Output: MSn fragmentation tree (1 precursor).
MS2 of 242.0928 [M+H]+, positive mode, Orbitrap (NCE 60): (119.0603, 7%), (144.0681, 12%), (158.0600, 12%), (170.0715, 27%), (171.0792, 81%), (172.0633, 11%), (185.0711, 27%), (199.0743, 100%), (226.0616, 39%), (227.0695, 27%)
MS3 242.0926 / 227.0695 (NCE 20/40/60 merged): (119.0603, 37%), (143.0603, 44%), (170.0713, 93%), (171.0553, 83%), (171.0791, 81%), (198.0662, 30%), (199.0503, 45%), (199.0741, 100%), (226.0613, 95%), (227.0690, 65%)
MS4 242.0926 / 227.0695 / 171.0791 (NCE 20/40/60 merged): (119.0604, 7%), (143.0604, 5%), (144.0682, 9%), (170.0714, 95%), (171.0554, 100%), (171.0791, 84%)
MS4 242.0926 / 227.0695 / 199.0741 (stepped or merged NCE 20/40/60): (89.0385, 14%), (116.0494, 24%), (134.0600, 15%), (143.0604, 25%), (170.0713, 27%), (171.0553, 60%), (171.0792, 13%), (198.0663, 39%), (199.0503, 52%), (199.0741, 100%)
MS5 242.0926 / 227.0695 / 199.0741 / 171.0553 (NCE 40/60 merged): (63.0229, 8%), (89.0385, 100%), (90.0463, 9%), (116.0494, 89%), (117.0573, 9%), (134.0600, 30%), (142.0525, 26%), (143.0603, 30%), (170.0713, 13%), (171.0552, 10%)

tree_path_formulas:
C13H12N3O2+, minus CH3 gives C12H9N3O2+, minus C2O2 gives C10H9N3+
C13H12N3O2+, minus CH3 gives C12H9N3O2+, minus CO gives C11H9N3O+, minus CH2N gives C10H7N2O+
Question: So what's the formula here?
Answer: C13H11N3O2
Question: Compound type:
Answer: Organoheterocyclic compounds > Indoles and derivatives > Indolines
Question: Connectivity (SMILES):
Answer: COc1ccc2c(c1)C(=Cc1cnc[nH]1)C(=O)N2
